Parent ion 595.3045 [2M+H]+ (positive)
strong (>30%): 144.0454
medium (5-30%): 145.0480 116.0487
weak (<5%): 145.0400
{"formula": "C17H19N3O2", "precursor_ion": "C34H39N6O4+", "name": "N-{6-oxo-5-azaspiro[3.5]nonan-9-yl}-1H-indole-6-carboxamide", "smiles": "O=C1CCC(NC(=O)c2ccc3cc[nH]c3c2)C2(CCC2)N1", "instrument": "Bruker timsTOF Pro 2", "collision_energy": "60 eV", "ccs": "242.2"}
